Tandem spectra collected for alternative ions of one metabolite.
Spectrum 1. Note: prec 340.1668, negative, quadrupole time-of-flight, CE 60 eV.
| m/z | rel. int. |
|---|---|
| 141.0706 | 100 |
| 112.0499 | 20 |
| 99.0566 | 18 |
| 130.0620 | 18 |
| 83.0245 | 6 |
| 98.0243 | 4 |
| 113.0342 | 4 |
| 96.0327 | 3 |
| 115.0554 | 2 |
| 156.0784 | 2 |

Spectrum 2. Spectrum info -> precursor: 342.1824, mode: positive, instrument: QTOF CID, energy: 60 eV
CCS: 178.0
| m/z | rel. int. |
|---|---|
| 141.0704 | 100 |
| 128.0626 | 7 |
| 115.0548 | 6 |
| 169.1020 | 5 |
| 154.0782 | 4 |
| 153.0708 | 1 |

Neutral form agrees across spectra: 341.1741 from 340.1668 as [M-H]-, 341.1751 from 342.1824 as [M+H]+.
FORMULA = C19H23N3O3
FRAGMENTS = from the [M-H]- precursor, 141.0706 C11H9-; 130.0620 C4H8N3O2-; 112.0499 C4H6N3O-; 99.0566 C4H7N2O-; 83.0245 C3H3N2O-
NAME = 2-acetamido-N-({[1-(naphthalen-2-yl)propan-2-yl]carbamoyl}methyl)acetamide
SMILES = C(c1ccc2ccccc2c1)C(C)NC(=O)CNC(=O)CNC(C)=O
